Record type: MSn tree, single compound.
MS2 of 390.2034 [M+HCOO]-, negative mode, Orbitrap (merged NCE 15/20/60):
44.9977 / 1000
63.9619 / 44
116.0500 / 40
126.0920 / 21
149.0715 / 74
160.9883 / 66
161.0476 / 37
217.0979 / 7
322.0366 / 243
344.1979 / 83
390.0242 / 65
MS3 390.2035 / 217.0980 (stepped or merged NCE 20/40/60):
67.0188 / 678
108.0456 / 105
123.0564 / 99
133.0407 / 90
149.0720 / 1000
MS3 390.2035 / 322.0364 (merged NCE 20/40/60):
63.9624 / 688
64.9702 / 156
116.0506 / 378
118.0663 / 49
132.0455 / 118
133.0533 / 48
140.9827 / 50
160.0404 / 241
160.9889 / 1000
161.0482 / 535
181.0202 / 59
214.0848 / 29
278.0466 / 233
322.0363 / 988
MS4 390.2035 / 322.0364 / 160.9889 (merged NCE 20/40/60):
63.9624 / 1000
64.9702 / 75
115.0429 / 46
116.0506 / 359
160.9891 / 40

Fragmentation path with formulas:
C20H28N3O5-, minus C8H15NO3 gives C12H13N2O2-
{"formula": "C19H27N3O3", "smiles": "Cc1cnc2c(c1)N(C(=O)CC(C)NC(=O)C1CCCCC1)CCO2"}
